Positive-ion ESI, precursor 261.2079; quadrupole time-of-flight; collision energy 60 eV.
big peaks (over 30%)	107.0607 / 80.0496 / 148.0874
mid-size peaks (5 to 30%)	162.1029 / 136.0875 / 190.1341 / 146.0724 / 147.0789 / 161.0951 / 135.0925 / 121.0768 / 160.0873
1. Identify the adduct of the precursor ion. [M+H]+
2. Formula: C15H24N4
3. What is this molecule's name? 2,5-dimethyl-3-[3-(pyrrolidin-1-yl)piperidin-1-yl]pyrazine
4. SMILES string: C1CCN(C2CCCN(c3nc(C)cnc3C)C2)C1
